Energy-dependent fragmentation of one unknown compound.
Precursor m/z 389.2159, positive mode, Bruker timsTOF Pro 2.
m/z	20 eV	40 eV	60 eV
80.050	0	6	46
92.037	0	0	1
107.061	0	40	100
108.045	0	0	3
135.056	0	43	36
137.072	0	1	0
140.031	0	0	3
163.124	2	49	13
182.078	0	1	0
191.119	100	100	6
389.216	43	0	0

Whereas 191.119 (C11H15N2O+) is the most intense fragment under gentle conditions, 107.061 (C6H7N2+) prevails under harsh ones.
{"adduct": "[M+H]+", "fragments": "191.119 C11H15N2O+, 163.124 C10H15N2+, 135.056 C7H7N2O+, 107.061 C6H7N2+, 80.050 C5H6N+", "formula": "C21H26F2N4O", "smiles": "CC(C)Cn1ncc(C(=O)NC2CCN(c3ccc(F)cc3F)C2)c1C1CC1"}
